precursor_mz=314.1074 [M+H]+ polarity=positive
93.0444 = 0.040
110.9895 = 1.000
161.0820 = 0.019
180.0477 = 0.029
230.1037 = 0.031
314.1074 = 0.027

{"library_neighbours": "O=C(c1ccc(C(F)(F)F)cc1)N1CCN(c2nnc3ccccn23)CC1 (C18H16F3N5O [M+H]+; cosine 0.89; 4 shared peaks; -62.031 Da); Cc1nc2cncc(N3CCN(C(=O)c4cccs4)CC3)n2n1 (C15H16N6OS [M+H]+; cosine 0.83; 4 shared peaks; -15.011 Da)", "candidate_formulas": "C15H15N5OS (+1.3 ppm), C7H16F5N5OS (+1.8 ppm), C20H12FN3 (-4.5 ppm); 21 CHNOPSFCl formulas within 5 ppm", "formula": "C15H15N5OS", "precursor_ion": "C15H16N5OS+", "fragments": "230.1037 C11H12N5O+; 110.9895 C5H3OS+; 93.0444 C5H5N2+", "groups": "amide, pyridine, piperazine, thiophene", "smiles": "c12ccccn1c(N1CCN(C(=O)c3cccs3)CC1)nn2", "name": "1-(THIOPHENE-2-CARBONYL)-4-{[1,2,4]TRIAZOLO[4,3-A]PYRIDIN-3-YL}PIPERAZINE", "instrument": "Orbitrap ID-X", "collision_energy": "NCE 45"}
